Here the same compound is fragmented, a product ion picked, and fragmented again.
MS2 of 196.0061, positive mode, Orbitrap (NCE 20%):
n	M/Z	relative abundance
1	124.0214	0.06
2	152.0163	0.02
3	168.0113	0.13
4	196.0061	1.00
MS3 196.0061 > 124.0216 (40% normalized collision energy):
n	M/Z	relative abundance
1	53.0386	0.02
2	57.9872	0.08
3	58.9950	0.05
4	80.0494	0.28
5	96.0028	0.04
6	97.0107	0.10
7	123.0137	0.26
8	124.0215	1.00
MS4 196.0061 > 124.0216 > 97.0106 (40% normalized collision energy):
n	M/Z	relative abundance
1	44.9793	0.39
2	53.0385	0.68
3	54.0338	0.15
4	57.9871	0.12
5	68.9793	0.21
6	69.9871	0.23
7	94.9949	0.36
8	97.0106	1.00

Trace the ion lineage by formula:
C8H6NO3S+ -(C2O3)-> C6H6NS+ -(CHN)-> C5H5S+
Q: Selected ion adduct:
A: [M+H]+
Q: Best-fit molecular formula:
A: C8H5NO3S
Q: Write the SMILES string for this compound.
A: O=C(O)c1cnc(-c2ccoc2)s1
